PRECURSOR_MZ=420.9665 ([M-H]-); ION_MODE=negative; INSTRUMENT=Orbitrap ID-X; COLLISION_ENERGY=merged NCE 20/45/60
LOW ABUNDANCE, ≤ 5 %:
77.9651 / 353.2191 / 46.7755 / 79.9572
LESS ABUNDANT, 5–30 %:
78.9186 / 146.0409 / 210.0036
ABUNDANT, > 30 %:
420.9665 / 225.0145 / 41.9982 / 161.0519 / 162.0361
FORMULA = C17H12BrFN2O3S
SMILES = O=C(Cc1ccc(Br)cc1)NS(=O)(=O)c1ccc(F)c2ncccc12
